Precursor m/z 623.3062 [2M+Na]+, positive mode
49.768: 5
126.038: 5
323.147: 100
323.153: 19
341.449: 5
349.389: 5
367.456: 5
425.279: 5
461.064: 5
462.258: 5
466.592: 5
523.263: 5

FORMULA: C16H20N4O2
INSTRUMENT: Bruker timsTOF Pro 2
COLLISION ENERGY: 20 eV
CCS: 238.0
